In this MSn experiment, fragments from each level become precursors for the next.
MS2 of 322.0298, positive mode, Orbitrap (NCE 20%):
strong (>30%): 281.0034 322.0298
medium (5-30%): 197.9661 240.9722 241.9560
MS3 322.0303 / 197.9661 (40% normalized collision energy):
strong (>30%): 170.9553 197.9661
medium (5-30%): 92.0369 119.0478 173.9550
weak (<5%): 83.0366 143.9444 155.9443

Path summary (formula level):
C12H13BrN5O+, minus C6H8N2O gives C6H5BrN3+
- Adduct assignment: [M+H]+
- Which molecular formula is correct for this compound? C12H12BrN5O
- Deduced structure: O=C(NC(CC)CC#N)c1nnc2ccc(Br)cn12
